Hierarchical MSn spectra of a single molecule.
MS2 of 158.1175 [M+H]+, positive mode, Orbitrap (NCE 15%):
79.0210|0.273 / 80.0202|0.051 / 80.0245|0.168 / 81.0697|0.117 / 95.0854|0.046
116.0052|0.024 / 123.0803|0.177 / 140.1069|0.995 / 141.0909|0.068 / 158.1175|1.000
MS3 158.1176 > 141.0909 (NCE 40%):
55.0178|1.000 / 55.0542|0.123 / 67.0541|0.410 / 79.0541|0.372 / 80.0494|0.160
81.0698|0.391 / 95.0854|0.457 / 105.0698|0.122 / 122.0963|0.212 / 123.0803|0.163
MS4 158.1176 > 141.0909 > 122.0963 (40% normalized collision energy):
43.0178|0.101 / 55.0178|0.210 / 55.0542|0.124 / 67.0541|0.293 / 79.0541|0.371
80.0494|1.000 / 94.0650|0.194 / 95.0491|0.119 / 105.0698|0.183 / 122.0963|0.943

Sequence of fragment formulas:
C8H16NO2+ -(H3N)-> C8H13O2+
formula: C8H15NO2
name: Gababutin
smiles: NCC1(CC(=O)O)CCCC1
